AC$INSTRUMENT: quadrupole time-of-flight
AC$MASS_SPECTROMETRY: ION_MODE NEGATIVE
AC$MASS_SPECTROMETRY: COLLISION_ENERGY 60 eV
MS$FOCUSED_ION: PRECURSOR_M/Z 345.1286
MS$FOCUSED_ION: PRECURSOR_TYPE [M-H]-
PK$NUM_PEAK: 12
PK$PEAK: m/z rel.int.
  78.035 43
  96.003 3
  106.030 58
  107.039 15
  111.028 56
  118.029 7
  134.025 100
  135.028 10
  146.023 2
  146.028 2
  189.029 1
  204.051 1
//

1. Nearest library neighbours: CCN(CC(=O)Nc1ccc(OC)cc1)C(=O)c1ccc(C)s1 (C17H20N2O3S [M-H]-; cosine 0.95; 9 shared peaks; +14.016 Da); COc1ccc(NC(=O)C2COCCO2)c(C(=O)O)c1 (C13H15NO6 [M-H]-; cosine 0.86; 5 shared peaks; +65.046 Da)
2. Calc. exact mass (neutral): 346.1351
3. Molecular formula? C18H22N2O3S
4. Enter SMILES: CCc1ccc(C(=O)N(CC)CC(=O)Nc2ccc(OC)cc2)s1
5. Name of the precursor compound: 2-[N-ethyl-1-(5-ethylthiophen-2-yl)formamido]-N-(4-methoxyphenyl)acetamide
